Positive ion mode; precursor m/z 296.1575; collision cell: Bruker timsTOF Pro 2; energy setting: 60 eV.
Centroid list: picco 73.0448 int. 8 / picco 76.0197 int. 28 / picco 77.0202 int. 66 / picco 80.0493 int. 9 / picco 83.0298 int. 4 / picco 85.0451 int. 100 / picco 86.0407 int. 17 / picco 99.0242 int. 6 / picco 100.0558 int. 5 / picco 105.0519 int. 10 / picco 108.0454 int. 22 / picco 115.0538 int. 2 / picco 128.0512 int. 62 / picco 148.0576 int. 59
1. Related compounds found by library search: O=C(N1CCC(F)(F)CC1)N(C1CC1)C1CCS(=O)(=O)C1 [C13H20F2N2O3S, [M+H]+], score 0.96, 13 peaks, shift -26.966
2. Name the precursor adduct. [M+H]+
3. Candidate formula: C15H19F2N3O
4. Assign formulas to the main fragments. 128.0512 C6H7FNO+; 85.0451 C5H6F+; 77.0202 C3H3F2+
5. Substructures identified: primary amine, urea, benzene ring, piperidine
6. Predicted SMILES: NC1c2ccccc2CC1NC(=O)N1CCC(F)(F)CC1
